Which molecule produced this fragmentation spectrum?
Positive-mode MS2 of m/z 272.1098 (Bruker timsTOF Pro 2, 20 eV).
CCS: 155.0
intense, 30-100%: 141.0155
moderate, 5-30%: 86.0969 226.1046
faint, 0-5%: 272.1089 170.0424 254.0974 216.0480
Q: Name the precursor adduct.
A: [M+H]+
Q: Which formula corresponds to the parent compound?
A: C13H15F2NO3
Q: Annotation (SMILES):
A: CC(C)CN(CC(=O)O)C(=O)c1cc(F)ccc1F
